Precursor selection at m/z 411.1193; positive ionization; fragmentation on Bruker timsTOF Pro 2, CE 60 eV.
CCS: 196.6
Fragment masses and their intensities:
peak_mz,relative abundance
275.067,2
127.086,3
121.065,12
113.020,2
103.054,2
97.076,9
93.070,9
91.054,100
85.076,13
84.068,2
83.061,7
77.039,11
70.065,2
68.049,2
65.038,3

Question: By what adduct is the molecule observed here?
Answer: [M+H]+
Question: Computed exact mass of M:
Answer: 410.1112
Question: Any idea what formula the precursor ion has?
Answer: C19H21F2N2O4S+
Question: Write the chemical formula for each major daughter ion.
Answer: 121.065 C8H9O+, 97.076 C5H9N2+, 93.070 C7H9+, 91.054 C7H7+, 85.076 C4H9N2+, 83.061 C4H7N2+, 77.039 C6H5+, 65.038 C5H5+
Question: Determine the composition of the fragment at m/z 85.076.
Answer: C4H9N2+
Question: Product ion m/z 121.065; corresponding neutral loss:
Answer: C11H12F2N2O3S
Question: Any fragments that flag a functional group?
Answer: 77.039 = phenyl
Question: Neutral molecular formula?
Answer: C19H20F2N2O4S
Question: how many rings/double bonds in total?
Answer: 10
Question: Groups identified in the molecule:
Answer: amide; sulfonamide; benzene ring; piperazine; aryl fluoride
Question: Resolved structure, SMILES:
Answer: C1CN(C(=O)COc2cccc(C)c2)CCN1S(=O)(=O)c1ccc(F)c(F)c1
Question: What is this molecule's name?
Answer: 1-[4-(3,4-difluorobenzenesulfonyl)piperazin-1-yl]-2-(3-methylphenoxy)ethan-1-one
